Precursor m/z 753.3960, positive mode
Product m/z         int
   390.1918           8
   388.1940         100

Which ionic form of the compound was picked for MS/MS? [2M+Na]+. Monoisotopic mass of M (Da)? 365.2025. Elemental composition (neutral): C20H31NO3S. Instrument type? Bruker timsTOF Pro 2. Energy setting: 40 eV. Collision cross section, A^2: 266.9.
